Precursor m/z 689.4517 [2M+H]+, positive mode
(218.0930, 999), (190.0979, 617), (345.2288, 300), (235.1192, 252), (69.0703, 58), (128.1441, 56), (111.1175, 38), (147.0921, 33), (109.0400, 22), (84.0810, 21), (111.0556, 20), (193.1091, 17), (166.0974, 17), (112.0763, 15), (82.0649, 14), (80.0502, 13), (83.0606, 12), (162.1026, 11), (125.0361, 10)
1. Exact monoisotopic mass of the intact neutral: 344.2212
2. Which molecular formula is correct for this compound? C19H28N4O2
3. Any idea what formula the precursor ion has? C38H57N8O4+
4. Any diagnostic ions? 84.0810 = tetrahydropyridinium (piperidine type)
5. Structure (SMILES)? Cc1nc(C#N)c(N2CCC(C(=O)NC3CCCC(C)CC3)CC2)o1
6. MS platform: Bruker timsTOF Pro 2
7. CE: 60 eV
8. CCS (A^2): 279.9
